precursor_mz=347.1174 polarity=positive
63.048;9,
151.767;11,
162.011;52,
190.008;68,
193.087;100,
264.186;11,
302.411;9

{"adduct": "[M+H]+", "candidate_formulas": "C16H18N4O3S (+0.5 ppm), C11H22O12 (-2.9 ppm), C10H19N8O2PS (+3.4 ppm); 88 CHNOPSFCl formulas within 10 ppm", "formula": "C16H18N4O3S", "groups": "carboxylic acid, amide, piperidine, thiazole, pyrimidine", "smiles": "O=C(O)CCC1CCCN(C(=O)c2csc(-c3ncccn3)n2)C1", "instrument": "Bruker timsTOF Pro 2", "collision_energy": "40 eV", "ccs": "171.0"}
